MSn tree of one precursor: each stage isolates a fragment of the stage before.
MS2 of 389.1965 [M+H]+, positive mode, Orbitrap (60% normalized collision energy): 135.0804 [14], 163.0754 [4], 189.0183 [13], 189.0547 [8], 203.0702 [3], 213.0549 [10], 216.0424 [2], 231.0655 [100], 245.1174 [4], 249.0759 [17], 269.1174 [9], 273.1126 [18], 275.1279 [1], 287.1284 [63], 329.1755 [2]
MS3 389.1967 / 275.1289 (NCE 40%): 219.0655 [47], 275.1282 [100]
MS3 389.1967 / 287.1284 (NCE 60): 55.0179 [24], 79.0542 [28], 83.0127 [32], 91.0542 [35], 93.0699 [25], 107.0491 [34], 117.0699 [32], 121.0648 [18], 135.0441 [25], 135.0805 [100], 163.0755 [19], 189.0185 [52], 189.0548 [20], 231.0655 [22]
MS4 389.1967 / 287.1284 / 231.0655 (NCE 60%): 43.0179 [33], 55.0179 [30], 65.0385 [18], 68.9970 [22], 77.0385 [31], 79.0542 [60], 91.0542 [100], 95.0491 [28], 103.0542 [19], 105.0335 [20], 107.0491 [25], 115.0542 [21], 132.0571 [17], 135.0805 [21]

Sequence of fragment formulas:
C22H29O6+, minus C6H10O2 gives C16H19O4+
C22H29O6+, minus C5H10O2 gives C17H19O4+, minus C4H8 gives C13H11O4+
- Top-ranked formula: C22H28O6
- Which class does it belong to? Organoheterocyclic compounds > Benzopyrans > 1-benzopyrans
- Compound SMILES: CCCC(CC(=O)O)c1c(O)c2c(c3c1OC(C)(C)C=C3)OC(C)C(C)C2=O
- Molecule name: Calolongic acid
